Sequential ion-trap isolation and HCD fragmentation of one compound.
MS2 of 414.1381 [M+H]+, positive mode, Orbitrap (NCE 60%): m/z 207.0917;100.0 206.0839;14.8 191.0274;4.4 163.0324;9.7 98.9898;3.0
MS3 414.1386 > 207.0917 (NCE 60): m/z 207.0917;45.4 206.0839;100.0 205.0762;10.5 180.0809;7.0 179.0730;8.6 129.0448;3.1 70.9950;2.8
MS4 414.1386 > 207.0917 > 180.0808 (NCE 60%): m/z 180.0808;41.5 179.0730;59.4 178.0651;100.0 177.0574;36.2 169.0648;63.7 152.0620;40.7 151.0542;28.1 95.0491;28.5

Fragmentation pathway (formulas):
C23H20N5OS+ -(C9H9N3OS)-> C14H11N2+ -(CHN)-> C13H10N+
Q: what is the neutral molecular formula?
C23H19N5OS
Inferred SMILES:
O=C(Cc1csc(-n2cccc2)n1)NC(c1ccccc1)c1nc2ccccc2[nH]1
Identity:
N-[1H-benzimidazol-2-yl(phenyl)methyl]-2-[2-(1H-pyrrol-1-yl)-1,3-thiazol-4-yl]acetamide
